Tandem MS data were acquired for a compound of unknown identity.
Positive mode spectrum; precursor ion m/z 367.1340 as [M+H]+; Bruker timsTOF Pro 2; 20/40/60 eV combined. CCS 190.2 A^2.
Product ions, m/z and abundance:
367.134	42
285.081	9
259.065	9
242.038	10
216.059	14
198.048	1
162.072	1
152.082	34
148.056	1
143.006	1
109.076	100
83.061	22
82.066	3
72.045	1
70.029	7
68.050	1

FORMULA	C17H20ClFN4O2
SMILES	CC(NC(=O)N1CCOC(c2ccc(F)cc2Cl)C1)c1cnn(C)c1
